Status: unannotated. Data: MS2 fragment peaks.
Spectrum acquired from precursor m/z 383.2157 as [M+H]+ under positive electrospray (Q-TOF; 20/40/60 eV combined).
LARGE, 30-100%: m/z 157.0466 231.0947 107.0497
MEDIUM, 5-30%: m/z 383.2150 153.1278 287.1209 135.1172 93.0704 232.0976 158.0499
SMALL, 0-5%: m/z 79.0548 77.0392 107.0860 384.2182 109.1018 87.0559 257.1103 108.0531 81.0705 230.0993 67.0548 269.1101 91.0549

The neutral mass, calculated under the [M+H]+ assumption, is 383.2157 - 1.0073 = 382.2084 Da.
Accurate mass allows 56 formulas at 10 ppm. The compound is C20H28F2N2O3 (+4.2 ppm, 7 rings plus double bonds).
Observed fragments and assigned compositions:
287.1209 C13H17F2N2O3+, loss of C7H12
231.0947 C10H13F2N2O2+, loss of C10H16O
157.0466 C8H7F2O+, loss of C12H22N2O2
153.1278 C10H17O+, loss of C10H12F2N2O2
135.1172 C10H15+, loss of C10H14F2N2O3
109.1018 C8H13+, loss of C12H16F2N2O3
107.0860 C8H11+, loss of C12H18F2N2O3
93.0704 C7H9+, loss of C13H20F2N2O3
79.0548 C6H7+, loss of C14H22F2N2O3
Structural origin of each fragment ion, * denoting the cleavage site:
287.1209 *OCCC(*)NC(=O)N(C)Cc1ccc(OC(F)F)cc1
231.0947 *NC(=O)N(C)Cc1ccc(OC(F)F)cc1
157.0466 *Cc1ccc(OC(F)F)cc1
153.1278 *C1CCOC2(CCCCC2)C1
Output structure CN(Cc1ccc(OC(F)F)cc1)C(=O)NC1CCOC2(CCCCC2)C1, formula C20H28F2N2O3.
